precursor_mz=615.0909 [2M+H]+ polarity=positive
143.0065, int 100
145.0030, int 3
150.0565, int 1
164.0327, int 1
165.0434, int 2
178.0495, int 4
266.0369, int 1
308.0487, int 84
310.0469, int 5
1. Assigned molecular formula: C15H11ClFNO3
2. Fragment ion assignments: 308.0487 C15H12ClFNO3+, 178.0495 C9H8NO3+
3. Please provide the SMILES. N1C(=O)COc2cccc(OCc3cccc(F)c3Cl)c21
4. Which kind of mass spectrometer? Bruker timsTOF Pro 2
5. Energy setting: stepped 20/40/60 eV
6. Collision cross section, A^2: 220.9
